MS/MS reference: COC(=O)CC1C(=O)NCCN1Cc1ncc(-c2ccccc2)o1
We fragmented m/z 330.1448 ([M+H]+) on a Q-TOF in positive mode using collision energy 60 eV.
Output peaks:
MZ,Rel. Int.,Ion
77.0392,15.3,C6H5+
103.0548,100.0,
105.0339,21.0,
125.0716,4.8,C6H9N2O+
